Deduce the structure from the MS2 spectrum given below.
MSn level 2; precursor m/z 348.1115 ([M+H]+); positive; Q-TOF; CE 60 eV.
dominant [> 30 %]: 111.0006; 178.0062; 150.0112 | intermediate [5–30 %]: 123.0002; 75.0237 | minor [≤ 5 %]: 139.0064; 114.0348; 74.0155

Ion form [M+H]+; neutral M computed as 348.1115 - 1.0073 = 347.1042.
formula_candidates=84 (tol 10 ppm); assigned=C17H18ClN3O3; error=+1.6 ppm; rdbe=10
Assigned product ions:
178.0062 C9H5ClNO+, loss of C8H14N2O2
150.0112 C8H5ClN+, loss of C9H14N2O3
111.0006 C6H4Cl+, loss of C11H15N3O3
75.0237 C6H3+, loss of C11H16ClN3O3
Substructures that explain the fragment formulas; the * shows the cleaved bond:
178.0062 *c1onc(-c2cccc(Cl)c2)c1*
111.0006 *c1cccc(Cl)c1
75.0237 *c1cccc(*)c1
Pretty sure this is 3-(3-chlorophenyl)-5-methyl-N-{[(2R)-6-oxopiperidin-2-yl]methyl}-1,2-oxazole-4-carboxamide, C17H18ClN3O3, SMILES Cc1onc(-c2cccc(Cl)c2)c1C(=O)NCC1CCCC(=O)N1.
